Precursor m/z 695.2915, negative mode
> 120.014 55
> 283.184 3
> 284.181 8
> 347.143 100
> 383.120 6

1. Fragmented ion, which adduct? [2M-H]-
2. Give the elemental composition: C18H24N2O3S
3. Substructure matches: amide; sulfonamide; benzene ring
4. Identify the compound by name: N-(4-{[(prop-2-en-1-yl)sulfamoyl]methyl}phenyl)bicyclo[2.2.1]heptane-2-carboxamide
5. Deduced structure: C=CCNS(=O)(=O)Cc1ccc(NC(=O)C2CC3CCC2C3)cc1
6. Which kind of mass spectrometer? Bruker timsTOF Pro 2
7. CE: stepped 20/40/60 eV
